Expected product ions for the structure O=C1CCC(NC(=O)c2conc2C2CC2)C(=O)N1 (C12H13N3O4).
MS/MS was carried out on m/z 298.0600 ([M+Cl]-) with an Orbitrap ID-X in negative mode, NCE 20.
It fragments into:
(41.9981 0.114)(CNO-) (127.0506 0.539)(C5H7N2O2-) (151.0505 0.044) (152.0345 0.371) (195.0403 0.661) (262.0825 1.000)(C12H12N3O4-)
